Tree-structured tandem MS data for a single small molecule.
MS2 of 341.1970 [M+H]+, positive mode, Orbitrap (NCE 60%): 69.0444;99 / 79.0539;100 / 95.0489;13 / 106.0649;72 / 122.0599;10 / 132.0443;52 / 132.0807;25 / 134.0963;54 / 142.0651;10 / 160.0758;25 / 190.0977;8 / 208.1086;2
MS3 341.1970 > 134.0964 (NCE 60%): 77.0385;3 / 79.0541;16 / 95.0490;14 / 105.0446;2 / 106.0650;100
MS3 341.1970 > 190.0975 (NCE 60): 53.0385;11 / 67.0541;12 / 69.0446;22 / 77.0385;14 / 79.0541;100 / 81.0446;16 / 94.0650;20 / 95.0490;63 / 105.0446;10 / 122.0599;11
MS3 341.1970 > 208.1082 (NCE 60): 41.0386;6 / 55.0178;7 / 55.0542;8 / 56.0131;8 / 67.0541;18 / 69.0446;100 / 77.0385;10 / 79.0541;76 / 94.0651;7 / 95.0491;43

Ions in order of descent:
C19H25N4O2+ -(C10H13N3O2)-> C9H12N+
C19H25N4O2+ -(C9H13NO)-> C10H12N3O+
C19H25N4O2+ -(C9H11N)-> C10H14N3O2+
Based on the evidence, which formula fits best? C19H24N4O2
Write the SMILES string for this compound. O=C(NC1CC(Cn2cccn2)CC1O)N1CCCc2ccccc21
